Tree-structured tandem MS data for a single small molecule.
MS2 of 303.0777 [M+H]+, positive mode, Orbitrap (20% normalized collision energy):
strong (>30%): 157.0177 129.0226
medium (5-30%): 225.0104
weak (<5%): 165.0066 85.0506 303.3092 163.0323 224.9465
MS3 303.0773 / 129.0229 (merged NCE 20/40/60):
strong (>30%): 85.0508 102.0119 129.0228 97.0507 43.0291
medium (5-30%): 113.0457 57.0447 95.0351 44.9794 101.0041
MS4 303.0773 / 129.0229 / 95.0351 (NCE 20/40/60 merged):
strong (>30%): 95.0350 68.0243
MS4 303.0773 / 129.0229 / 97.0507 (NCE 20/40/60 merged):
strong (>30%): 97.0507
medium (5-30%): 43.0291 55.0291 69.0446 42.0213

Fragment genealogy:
C11H11N8OS+, minus C8H6N4O gives C3H5N4S+, minus H2S gives C3H3N4+
C11H11N8OS+, minus C8H6N4O gives C3H5N4S+, minus S gives C3H5N4+
Anyone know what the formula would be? C11H10N8OS
SMILES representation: O=C(CSc1nnnn1-c1ccccc1)Nc1ncn[nH]1
